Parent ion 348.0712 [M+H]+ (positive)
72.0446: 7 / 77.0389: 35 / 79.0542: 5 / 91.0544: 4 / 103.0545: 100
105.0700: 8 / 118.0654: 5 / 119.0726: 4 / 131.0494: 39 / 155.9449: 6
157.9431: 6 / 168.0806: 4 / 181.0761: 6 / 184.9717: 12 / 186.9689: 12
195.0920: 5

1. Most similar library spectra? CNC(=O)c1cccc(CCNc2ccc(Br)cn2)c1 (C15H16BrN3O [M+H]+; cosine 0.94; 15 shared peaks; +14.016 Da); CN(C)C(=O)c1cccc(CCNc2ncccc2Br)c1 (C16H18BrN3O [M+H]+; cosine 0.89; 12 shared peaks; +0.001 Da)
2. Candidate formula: C16H18BrN3O
3. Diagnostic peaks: 91.0544 = benzyl/tropylium, 77.0389 = phenyl
4. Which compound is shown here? 3-{2-[(5-bromopyridin-2-yl)amino]ethyl}-N,N-dimethylbenzamide
5. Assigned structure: CN(C)C(=O)c1cccc(CCNc2ccc(Br)cn2)c1
6. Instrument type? Bruker timsTOF Pro 2
7. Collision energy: 60 eV
8. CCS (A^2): 169.2
